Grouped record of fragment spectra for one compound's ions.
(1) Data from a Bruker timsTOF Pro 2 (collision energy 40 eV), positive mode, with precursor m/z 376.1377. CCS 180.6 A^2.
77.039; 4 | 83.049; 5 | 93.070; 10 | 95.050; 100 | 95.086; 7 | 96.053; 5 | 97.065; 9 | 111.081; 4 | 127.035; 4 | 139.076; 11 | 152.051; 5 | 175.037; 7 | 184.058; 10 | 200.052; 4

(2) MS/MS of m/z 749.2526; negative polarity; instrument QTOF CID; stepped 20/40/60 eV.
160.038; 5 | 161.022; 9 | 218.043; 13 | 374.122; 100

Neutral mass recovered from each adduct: 375.1304 from 376.1377 as [M+H]+, 375.1299 from 749.2526 as [2M-H]-.
formula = C17H20F3NO5
fragments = from the [2M-H]- precursor, 374.122 C17H19F3NO5-; 218.043 C9H7F3NO2-; 161.022 C7H4F3O-
smiles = O=C(COc1ccccc1C(F)(F)F)NCC(C(=O)O)C1CCOCC1
name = 2-(oxan-4-yl)-3-{2-[2-(trifluoromethyl)phenoxy]acetamido}propanoic acid
